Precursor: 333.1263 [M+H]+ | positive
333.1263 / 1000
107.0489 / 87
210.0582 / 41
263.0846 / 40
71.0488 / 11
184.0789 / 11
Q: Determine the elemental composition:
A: C17H20N2O3S
Q: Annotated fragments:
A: 263.0846 C13H15N2O2S+; 210.0582 C10H12NO2S+; 107.0489 C7H7O+
Q: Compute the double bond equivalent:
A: 9
Q: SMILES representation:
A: c1cc(O)cc(CNC(=O)c2sc(C3CCCOC3)nc2C)c1
Q: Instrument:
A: Orbitrap ID-X
Q: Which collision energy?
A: NCE 20
